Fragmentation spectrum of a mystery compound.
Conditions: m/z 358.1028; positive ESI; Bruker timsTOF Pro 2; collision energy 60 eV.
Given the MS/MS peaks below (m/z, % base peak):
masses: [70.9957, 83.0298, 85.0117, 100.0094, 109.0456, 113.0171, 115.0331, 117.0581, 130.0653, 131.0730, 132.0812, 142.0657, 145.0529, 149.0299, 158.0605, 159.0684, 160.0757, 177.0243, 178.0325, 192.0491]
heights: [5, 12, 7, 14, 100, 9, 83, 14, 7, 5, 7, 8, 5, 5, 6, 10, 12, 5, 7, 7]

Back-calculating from [M+H]+, 358.1028 - 1.0073 yields a neutral mass of 357.0955 Da.
Of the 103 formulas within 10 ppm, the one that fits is C18H16FN3O2S (+2.2 ppm, RDBE 12).
Product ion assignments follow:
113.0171 C4H5N2S+, loss of C14H12FNO2
109.0456 C7H6F+, loss of C11H11N3O2S; fluorobenzyl
100.0094 C3H4N2S+, loss of C15H13FNO2
Annotated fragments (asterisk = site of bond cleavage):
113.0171 *c1snnc1CC
109.0456 *Cc1ccc(F)cc1
100.0094 *Cc1nnsc1*
These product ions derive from CCc1nnsc1C(=O)Nc1cccc(OCc2ccc(F)cc2)c1, molecular formula C18H16FN3O2S.
